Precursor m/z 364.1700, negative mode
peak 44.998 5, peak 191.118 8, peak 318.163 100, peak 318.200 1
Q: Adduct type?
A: [M+HCOO]-
Q: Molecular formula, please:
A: C17H25N3OS
Q: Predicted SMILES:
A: C1CCC(NC(=S)N2CCN(c3cccc(OC)c3)CC2)C1
Q: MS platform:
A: Orbitrap ID-X
Q: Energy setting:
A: NCE 20%
